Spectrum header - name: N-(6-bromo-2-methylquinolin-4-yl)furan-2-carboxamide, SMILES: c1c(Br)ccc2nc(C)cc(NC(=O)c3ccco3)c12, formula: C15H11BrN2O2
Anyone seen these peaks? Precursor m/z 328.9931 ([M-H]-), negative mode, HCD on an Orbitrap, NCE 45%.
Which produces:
[78.918, 999] [260.966, 560] [67.018, 462] [328.992, 208]
